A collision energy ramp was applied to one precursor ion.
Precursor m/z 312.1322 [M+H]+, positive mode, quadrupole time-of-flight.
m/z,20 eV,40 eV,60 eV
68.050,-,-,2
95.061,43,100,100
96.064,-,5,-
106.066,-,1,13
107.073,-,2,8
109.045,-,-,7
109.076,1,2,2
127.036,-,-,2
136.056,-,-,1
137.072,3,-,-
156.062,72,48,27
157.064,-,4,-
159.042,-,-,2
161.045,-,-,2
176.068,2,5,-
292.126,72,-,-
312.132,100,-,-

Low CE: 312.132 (C15H17F3N3O+) most intense. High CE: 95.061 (C5H7N2+) most intense.
Give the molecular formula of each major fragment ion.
292.126 C15H16F2N3O+; 156.062 C8H8F2N+; 106.066 C7H8N+; 95.061 C5H7N2+
Molecular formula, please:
C15H16F3N3O
Compound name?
3-(1-methyl-1H-pyrazol-4-yl)-N-[3-methyl-4-(trifluoromethyl)phenyl]propanamide
Putative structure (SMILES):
Cc1cc(NC(=O)CCc2cnn(C)c2)ccc1C(F)(F)F
